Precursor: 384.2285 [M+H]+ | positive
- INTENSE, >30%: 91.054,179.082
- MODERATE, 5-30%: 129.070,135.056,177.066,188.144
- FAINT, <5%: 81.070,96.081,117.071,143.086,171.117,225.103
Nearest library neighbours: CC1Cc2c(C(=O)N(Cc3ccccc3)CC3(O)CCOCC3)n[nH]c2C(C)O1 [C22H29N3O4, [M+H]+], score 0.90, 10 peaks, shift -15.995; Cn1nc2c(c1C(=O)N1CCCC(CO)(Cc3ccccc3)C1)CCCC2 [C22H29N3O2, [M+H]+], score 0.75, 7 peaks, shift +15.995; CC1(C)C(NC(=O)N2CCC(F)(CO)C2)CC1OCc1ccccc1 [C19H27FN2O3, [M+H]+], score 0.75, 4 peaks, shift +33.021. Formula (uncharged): C22H29N3O3. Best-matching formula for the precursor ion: C22H30N3O3+. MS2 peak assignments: 179.082 C9H11N2O2+; 135.056 C7H7N2O+; 91.054 C7H7+. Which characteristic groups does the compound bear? amide; alcohol; benzene ring; pyrazole. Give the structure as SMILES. CC1Cc2c(C(=O)N(Cc3ccccc3)CC3(O)CCCC3)n[nH]c2C(C)O1. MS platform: Bruker timsTOF Pro 2. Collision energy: 40 eV. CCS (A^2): 198.4.
